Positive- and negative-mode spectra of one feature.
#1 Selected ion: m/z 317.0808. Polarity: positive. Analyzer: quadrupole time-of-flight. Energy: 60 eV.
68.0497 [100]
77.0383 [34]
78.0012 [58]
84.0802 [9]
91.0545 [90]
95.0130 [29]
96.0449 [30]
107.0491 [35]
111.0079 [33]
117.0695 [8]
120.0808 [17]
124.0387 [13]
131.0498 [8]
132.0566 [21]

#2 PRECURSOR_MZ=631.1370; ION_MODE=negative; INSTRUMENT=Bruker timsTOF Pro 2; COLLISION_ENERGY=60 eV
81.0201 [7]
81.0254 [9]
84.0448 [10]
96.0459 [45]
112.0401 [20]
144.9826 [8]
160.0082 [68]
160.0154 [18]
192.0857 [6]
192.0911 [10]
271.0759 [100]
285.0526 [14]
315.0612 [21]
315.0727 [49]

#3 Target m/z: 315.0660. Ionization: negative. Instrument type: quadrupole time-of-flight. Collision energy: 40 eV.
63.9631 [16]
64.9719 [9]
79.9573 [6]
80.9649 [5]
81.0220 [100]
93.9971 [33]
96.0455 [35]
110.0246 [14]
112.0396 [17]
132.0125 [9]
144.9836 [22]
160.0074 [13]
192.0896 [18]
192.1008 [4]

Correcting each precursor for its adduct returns 316.0735 from 317.0808 as [M+H]+, 316.0721 from 631.1370 as [2M-H]-, 316.0733 from 315.0660 as [M-H]-.
formula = C12H16N2O6S
fragments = from the [M+H]+ precursor, 111.0079 C5H3O3+, 96.0449 C5H6NO+, 78.0012 CH4NOS+, 77.0383 C6H5+, 68.0497 C4H6N+
smiles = CNS(=O)(=O)c1ccc(C(=O)N2CCC(C)(C(=O)O)C2)o1
